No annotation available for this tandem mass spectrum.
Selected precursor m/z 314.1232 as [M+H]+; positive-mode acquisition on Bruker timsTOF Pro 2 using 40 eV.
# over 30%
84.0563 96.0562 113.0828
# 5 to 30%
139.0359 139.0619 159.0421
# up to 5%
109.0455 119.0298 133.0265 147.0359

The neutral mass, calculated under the [M+H]+ assumption, is 314.1232 - 1.0073 = 313.1159 Da.
Formula: C13H14F3N5O, +2.8 ppm, RDBE 8 (one of 36 candidates at 10 ppm).
Can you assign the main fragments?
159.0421 C8H6F3+, loss of C5H9N5O
139.0619 C5H7N4O+, loss of C8H8F3N
139.0359 C8H5F2+, loss of C5H10FN5O
113.0828 C4H9N4+, loss of C9H6F3NO
84.0563 C3H6N3+, loss of C10H9F3N2O
Which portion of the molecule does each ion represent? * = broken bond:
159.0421 *C(C)c1cc(F)c(F)c(F)c1
139.0619 *C(=O)NCc1ncnn1C
113.0828 *NCc1ncnn1C
84.0563 *c1ncnn1C
Correct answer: CC(NC(=O)NCc1ncnn1C)c1cc(F)c(F)c(F)c1 with formula C13H14F3N5O
